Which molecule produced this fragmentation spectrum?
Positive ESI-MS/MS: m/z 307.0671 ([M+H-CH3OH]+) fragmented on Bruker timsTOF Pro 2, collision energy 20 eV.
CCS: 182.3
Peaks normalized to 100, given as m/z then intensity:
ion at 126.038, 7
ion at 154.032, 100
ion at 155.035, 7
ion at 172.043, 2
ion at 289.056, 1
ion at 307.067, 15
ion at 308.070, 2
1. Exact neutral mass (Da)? 338.0856
2. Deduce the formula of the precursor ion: C15H16ClN2OS+
3. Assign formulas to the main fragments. 154.032 C7H8NOS+; 126.038 C6H8NS+
4. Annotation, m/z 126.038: C6H8NS+
5. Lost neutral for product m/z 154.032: C8H8ClN
6. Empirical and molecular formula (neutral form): C16H19ClN2O2S
7. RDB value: 8
8. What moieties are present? amide; methoxy; benzene ring; thiazole; aryl chloride
9. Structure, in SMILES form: COC(CNC(=O)c1ncsc1C(C)C)c1ccc(Cl)cc1
10. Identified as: N-[2-(4-chlorophenyl)-2-methoxyethyl]-5-(propan-2-yl)-1,3-thiazole-4-carboxamide
